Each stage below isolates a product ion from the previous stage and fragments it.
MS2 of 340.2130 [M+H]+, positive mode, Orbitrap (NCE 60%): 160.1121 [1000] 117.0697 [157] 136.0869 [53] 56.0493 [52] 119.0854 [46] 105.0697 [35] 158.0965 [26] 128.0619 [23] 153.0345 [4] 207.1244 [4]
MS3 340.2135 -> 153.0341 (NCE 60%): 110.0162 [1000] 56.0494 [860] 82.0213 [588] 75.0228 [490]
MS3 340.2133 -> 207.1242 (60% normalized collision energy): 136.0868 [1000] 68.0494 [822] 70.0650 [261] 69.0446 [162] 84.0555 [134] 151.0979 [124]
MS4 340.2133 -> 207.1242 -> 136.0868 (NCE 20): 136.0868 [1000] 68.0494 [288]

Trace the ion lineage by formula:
C19H26N5O+ -(C8H21N5)-> C11H5O+
C19H26N5O+ -(C9H11N)-> C10H15N4O+ -(C3H5NO)-> C7H10N3+
formula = C19H25N5O
smiles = C(=O)(NC1CCCn2nc(C)nc21)C(C)N1CCc2ccccc2C1
